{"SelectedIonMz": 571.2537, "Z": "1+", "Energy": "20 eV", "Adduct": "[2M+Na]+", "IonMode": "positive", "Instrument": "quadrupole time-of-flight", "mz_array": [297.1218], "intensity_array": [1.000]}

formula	C15H18N2O3
fragments	297.1218 C15H18N2NaO3+
